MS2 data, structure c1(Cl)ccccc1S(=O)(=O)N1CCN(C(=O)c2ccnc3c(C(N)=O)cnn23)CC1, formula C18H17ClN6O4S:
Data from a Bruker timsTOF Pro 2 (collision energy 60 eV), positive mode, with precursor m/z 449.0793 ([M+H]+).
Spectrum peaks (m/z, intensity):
- mz 256.084 h 6 ann C12H10N5O2+
- mz 229.096 h 7
- mz 187.062 h 5 ann C9H7N4O+
- mz 174.060 h 6
- mz 173.049 h 7
- mz 159.044 h 38
- mz 148.056 h 5
- mz 147.045 h 7
- mz 145.027 h 100
- mz 120.032 h 4
- mz 118.017 h 36
- mz 111.000 h 9 ann C6H4Cl+
- mz 91.006 h 5
CCS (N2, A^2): 203.9
